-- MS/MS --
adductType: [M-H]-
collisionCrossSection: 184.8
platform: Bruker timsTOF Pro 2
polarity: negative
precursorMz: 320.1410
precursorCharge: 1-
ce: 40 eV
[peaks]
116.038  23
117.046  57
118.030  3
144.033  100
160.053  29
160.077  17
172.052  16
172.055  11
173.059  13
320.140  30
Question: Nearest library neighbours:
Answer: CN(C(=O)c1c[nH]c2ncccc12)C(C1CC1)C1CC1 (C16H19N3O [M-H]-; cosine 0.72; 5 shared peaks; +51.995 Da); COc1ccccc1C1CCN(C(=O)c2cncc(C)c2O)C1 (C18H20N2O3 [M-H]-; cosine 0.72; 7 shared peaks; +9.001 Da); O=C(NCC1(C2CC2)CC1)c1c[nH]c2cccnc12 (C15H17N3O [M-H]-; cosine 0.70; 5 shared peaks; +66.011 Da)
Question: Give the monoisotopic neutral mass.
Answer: 321.1477
Question: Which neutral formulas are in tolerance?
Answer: C19H19N3O2 (+1.7 ppm), C8H22ClF2N7O2 (-2.7 ppm), C17H18F3N3 (+9.3 ppm); 33 CHNOPSFCl formulas within 10 ppm
Question: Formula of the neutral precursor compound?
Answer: C19H19N3O2
Question: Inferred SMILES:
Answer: COc1ccc(C2CCCN2C(=O)c2c[nH]c3ncccc23)cc1
